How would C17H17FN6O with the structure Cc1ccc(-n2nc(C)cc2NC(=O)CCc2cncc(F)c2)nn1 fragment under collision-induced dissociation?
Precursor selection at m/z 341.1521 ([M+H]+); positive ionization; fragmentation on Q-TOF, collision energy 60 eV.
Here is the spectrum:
mass=80.050, height=389 = C5H6N+; mass=81.058, height=291; mass=93.045, height=198 = C5H5N2+; mass=95.061, height=270 = C5H7N2+; mass=96.025, height=229 = C5H3FN+; mass=109.064, height=825; mass=122.072, height=373 = C6H8N3+; mass=124.056, height=999 = C7H7FN+; mass=146.072, height=254; mass=149.083, height=184; mass=173.083, height=284 = C9H9N4+; mass=190.109, height=716
